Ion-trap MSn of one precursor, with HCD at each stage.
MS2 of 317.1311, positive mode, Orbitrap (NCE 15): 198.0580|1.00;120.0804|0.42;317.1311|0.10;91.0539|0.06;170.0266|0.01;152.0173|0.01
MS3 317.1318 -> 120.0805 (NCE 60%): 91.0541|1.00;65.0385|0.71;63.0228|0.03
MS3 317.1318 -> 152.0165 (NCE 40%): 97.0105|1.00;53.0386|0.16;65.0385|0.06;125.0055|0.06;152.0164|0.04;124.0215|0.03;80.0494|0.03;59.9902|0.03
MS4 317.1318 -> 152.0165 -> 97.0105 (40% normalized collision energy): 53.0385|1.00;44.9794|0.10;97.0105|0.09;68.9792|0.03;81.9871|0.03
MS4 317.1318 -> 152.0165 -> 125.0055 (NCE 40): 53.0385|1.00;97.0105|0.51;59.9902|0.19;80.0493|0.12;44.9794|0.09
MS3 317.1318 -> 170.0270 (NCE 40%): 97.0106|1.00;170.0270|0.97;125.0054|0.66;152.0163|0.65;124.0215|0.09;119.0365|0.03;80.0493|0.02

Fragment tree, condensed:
C17H21N2O2S+ -(C9H11NO2S)-> C8H10N+
C17H21N2O2S+ -(C10H15NO)-> C7H6NOS+ -(C2HNO)-> C5H5S+
C17H21N2O2S+ -(C10H15NO)-> C7H6NOS+ -(CHN)-> C6H5OS+
C17H21N2O2S+ -(C10H13N)-> C7H8NO2S+
Q: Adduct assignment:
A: [M+H]+
Q: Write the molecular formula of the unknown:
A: C17H20N2O2S
Q: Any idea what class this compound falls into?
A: Thienopyridines
Q: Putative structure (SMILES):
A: CCOC(=O)c1c(N)sc2c1CCN(Cc1ccccc1)C2
Q: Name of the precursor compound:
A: Tinoridine
